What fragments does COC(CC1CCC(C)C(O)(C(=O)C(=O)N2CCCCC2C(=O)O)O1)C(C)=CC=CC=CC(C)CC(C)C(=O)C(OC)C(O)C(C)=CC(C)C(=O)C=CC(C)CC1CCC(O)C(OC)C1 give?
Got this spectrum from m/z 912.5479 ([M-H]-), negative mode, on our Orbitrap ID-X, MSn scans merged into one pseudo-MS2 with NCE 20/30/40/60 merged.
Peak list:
strong (>30%): 101.0603 [C5H9O2-] 167.0586 [C8H9NO3-] 168.0664 [C8H10NO3-] 321.2056 [C19H29O4-]
medium (5-30%): 41.9983 [CNO-] 69.0343 [C4H5O-] 97.0654 [C6H9O-] 112.0767 [C6H10NO-] 121.0657 128.0713 [C6H10NO2-] 147.1175 187.1123 [C13H15O-] 225.1490 [C13H21O3-] 229.1590 253.1309 261.1850 293.2112 [C18H29O3-] 373.2365 590.3319 [C32H48NO9-] 912.5444 [C51H78NO13-]
